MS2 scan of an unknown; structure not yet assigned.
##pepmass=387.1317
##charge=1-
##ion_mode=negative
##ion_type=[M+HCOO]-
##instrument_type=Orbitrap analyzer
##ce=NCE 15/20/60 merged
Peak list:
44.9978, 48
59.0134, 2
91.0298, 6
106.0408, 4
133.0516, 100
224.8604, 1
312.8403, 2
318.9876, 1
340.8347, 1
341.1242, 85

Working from [M+HCOO]-: M = 387.1317 - 44.9982 = 342.1335 Da.
For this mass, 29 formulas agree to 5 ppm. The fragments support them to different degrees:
C14H19FN4O5 -1.3 ppm, 98%
C10H15F5N8 -1.4 ppm, 98%
C17H18N4O4 +2.0 ppm, 98%
C15H23FN4S2 -3.9 ppm, 98%
Coverage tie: C17H18N4O4 and C10H15F5N8. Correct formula C17H18N4O4, mass error +2.0 ppm, RDBE 11.
Sub-formulas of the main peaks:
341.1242 C17H17N4O4-, loss of formic acid from the adduct (CH2O2)
133.0516 C6H5N4-, loss of C12H14O6
Hence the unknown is Nc1ncnc2c1ccn2C1OC(C(O)c2ccccc2)C(O)C1O, corresponding to C17H18N4O4.
